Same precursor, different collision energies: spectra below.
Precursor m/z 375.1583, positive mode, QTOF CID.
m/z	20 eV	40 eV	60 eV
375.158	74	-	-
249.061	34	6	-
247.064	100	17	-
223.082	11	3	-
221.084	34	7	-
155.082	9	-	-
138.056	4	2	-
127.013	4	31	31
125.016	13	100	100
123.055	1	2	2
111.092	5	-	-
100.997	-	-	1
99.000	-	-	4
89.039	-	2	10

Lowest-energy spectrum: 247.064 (C13H12ClN2O+) on top. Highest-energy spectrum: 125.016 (C7H6Cl+) on top.
Question: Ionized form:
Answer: [M+H]+
Question: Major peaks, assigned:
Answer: 247.064 C13H12ClN2O+, 221.084 C12H14ClN2+, 125.016 C7H6Cl+, 89.039 C7H5+
Question: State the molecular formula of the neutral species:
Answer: C19H23ClN4O2
Question: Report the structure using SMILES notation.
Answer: Cc1c(C(=O)NC2CCC(C(N)=O)C2)c(C)nn1Cc1ccc(Cl)cc1
